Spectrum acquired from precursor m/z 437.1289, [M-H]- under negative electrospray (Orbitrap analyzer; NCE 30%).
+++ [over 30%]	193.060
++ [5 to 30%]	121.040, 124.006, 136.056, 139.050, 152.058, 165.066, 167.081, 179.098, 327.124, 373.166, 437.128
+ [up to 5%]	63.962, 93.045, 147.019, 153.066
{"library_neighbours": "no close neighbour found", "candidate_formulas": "C23H15FN8O (+2.0 ppm), C19H23FN4O5S (-2.6 ppm), C16H25Cl2FN6O3 (+2.9 ppm); 126 CHNOPSFCl formulas within 5 ppm", "formula": "C19H23FN4O5S", "fragments": "193.060 C9H9N2O3-, 167.081 C8H11N2O2-, 165.066 C8H9N2O2-", "smiles": "CCOC(=O)C1=CN(CC(=O)N2CCN(c3ccc(F)cc3)CC2)S(=O)(=O)N=C1C"}
